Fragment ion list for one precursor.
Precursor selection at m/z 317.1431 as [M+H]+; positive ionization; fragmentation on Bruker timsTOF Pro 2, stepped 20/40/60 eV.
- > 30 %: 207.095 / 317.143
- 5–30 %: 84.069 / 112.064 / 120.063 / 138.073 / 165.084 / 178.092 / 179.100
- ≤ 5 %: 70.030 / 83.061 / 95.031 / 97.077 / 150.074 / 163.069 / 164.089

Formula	C13H18F2N4O3
Smiles	n1oc(C(=O)N2CCN(CC(F)(F)CO)CC2)nc1C1CC1
